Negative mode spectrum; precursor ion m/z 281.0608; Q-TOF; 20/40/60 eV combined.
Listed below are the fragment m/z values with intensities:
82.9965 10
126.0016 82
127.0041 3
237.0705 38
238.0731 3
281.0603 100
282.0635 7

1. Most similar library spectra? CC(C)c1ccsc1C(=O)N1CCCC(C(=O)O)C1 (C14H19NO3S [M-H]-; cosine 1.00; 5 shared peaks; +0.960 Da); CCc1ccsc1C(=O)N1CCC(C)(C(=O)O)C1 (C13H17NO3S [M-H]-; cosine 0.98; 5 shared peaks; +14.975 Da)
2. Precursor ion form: [M-H]-
3. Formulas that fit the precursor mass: C10H8F2N6O2 (+1.4 ppm), C12H14N2O4S (+2.3 ppm), C10H19O5PS (-3.6 ppm), C9H18N2O4S2 (-9.7 ppm); 44 CHNOPSFCl formulas within 10 ppm
4. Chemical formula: C12H14N2O4S
5. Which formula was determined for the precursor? C12H13N2O4S-
6. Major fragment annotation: 237.0705 C11H13N2O2S-; 126.0016 C5H4NOS-; 82.9965 C4H3S-
7. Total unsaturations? 7
8. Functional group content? carboxylic acid; amide; piperidine; thiophene
9. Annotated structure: NC(=O)c1csc(C(=O)N2CCCC(C(=O)O)C2)c1
10. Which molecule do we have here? 1-(4-carbamoylthiophene-2-carbonyl)piperidine-3-carboxylic acid
